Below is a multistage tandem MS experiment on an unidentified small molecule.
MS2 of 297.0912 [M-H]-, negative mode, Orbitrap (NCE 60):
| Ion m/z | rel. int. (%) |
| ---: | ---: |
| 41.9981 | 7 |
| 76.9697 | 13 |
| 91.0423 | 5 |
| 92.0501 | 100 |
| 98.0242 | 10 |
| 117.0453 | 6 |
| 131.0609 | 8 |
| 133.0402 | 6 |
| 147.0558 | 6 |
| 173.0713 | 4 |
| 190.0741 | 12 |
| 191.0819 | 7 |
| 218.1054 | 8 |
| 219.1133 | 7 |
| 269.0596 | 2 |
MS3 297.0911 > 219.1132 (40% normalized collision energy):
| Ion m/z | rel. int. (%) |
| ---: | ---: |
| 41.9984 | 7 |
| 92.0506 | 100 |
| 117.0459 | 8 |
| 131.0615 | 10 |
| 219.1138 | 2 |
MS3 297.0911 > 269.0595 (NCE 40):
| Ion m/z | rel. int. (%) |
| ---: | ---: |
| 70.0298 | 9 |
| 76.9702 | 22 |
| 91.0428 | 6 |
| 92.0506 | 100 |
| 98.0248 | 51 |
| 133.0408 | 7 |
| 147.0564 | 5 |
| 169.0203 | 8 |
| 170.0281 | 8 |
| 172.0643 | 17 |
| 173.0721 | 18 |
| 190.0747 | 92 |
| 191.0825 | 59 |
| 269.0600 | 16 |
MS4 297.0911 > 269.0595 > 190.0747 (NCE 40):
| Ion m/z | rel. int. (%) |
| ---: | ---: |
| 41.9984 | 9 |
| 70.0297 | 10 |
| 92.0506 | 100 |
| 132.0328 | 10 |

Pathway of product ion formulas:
C13H17N2O4S- -(CH2O2S)-> C12H15N2O2-
C13H17N2O4S- -(C2H4)-> C11H13N2O4S- -(CH3O2S)-> C10H10N2O2-
{"formula": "C13H18N2O4S", "smiles": "CS(=O)(=O)Nc1ccc(C(=O)NCC2(O)CCC2)cc1"}
